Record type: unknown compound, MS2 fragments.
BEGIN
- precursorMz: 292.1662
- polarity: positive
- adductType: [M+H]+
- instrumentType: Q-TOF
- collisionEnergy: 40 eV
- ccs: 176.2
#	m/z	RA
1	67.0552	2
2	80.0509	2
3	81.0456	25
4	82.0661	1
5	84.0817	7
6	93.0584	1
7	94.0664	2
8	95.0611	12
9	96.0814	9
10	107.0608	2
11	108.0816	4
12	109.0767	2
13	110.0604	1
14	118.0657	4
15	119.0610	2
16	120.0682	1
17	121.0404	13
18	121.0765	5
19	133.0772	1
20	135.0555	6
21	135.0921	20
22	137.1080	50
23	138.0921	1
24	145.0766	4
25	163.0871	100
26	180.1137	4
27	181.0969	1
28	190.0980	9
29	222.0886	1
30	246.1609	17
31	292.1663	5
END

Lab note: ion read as [M+H]+, so M = 292.1662 - 1.0073 = 291.1589 Da.
Q: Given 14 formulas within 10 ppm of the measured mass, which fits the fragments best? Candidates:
C15H21N3O3 +2.2 ppm, 86%
C9H22N7O2P +5.7 ppm, 53%
C8H18FN9O2 +7.5 ppm, 75%
Preferred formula C15H21N3O3 -- +2.2 ppm, RDBE 7, strongest fragment support.
Which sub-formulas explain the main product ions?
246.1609 C14H20N3O+, loss of formic acid (or H2O + CO) (CH2O2)
190.0980 C10H12N3O+, loss of C5H10O2
163.0871 C9H11N2O+, loss of C6H11NO2
137.1080 C8H13N2+, loss of C7H9NO3
135.0921 C8H11N2+, loss of C7H11NO3
121.0404 C6H5N2O+, loss of C9H17NO2
96.0814 C6H10N+, loss of C9H12N2O3
95.0611 C5H7N2+, loss of C10H15NO3
81.0456 C4H5N2+, loss of C11H17NO3
The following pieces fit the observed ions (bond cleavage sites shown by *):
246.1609 *C(CC1CC1)NC(=O)c1cnn2c1CC(C)CC2
190.0980 *C(*)NC(=O)c1cnn2c1CC(C)CC2
163.0871 *C(=O)c1cnn2c1CC(C)CC2
137.1080 *c1cnn2c1CC(C)CC2
The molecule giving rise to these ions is CC1CCn2ncc(C(=O)NC(CC3CC3)C(=O)O)c2C1 (C15H21N3O3).
